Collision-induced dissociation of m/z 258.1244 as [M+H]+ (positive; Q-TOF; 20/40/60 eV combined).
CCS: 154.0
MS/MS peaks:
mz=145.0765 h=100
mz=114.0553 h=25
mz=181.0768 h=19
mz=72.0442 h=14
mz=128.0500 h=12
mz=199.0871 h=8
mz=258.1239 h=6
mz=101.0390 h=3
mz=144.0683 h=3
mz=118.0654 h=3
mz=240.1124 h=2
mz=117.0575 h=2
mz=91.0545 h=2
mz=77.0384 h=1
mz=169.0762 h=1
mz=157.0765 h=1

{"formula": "C14H15N3O2", "smiles": "c1ccnc2c(NC(=O)CCNC(C)=O)cccc12"}
